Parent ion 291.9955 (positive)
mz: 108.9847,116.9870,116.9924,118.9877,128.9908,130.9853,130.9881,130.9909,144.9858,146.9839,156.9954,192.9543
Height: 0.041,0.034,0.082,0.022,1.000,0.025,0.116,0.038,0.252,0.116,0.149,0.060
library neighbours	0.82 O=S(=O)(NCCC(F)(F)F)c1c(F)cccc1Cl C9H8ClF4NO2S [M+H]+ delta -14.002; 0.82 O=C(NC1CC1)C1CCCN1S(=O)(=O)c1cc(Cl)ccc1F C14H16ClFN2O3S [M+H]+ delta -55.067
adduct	[M+H]+
candidate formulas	C9H7ClFN3O3S (+0.5 ppm), C11H11Cl2NO2S (-1.8 ppm), C8H4F2N3O5P (+8.8 ppm); 48 CHNOPSFCl formulas within 10 ppm
formula	C9H7ClFN3O3S
groups	sulfonamide; benzene ring; aryl fluoride; aryl chloride
smiles	Cc1nonc1NS(=O)(=O)c1ccc(F)cc1Cl
name	2-chloro-4-fluoro-N-(4-methyl-1,2,5-oxadiazol-3-yl)benzene-1-sulfonamide
instrument	Bruker timsTOF Pro 2
collision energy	40 eV
ccs	152.7
